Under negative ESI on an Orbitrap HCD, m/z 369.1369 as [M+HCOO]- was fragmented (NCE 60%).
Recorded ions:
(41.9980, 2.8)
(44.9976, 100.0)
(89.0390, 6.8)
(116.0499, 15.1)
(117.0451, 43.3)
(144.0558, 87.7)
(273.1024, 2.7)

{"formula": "C18H17FN4O", "smiles": "Cc1cccc(C(=O)NCCn2cc(-c3ccccc3)nn2)c1F"}
